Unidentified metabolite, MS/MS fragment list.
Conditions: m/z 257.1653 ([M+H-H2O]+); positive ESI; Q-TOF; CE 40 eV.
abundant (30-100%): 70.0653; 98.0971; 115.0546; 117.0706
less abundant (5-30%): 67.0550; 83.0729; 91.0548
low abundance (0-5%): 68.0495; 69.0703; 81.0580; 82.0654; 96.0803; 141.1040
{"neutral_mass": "274.1681", "diagnostic_ions": "91.0548 = benzyl/tropylium", "formula": "C16H22N2O2", "groups": "alcohol; urea; benzene ring", "smiles": "CN(CC1(O)CCC1)C(=O)NC1Cc2ccccc2C1"}
